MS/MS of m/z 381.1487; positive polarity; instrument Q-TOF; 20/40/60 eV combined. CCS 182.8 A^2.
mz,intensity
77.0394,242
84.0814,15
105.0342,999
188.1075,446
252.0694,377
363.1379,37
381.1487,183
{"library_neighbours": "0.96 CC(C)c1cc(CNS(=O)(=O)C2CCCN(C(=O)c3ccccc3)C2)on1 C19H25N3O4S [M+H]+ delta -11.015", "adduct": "[M+H]+", "formula": "C18H24N2O5S", "precursor_ion": "C18H25N2O5S+", "fragments": "252.0694 C12H14NO3S+; 188.1075 C12H14NO+; 105.0342 C7H5O+", "rdbe": "8", "smiles": "C(=O)(c1ccccc1)N1CCCC(S(=O)(=O)N2CCCC(C(=O)O)C2)C1"}
